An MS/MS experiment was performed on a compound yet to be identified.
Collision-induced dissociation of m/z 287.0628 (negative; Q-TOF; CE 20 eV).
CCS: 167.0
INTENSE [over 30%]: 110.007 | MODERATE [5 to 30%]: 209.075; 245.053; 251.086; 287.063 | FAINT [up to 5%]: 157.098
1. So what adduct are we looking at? [M-H]-
2. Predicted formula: C12H17ClN2O2S
3. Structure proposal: CC(=O)NC(C(=O)NCc1ccc(Cl)s1)C(C)C
